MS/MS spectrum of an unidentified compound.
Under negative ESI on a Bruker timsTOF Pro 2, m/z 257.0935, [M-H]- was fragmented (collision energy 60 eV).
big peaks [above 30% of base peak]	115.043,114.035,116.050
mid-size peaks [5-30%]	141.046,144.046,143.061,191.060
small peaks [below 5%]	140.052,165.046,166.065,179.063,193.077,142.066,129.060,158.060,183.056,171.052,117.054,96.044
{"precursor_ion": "C14H13N2O3-", "fragments": "165.046 C11H5N2-; 144.046 C9H6NO-; 141.046 C9H5N2-; 115.043 C8H5N-; 114.035 C8H4N-", "formula": "C14H14N2O3", "rdbe": "9", "groups": "carboxylic acid; amide; benzene ring; indole", "smiles": "C=CCN(CC(=O)O)C(=O)c1cccc2[nH]ccc12"}
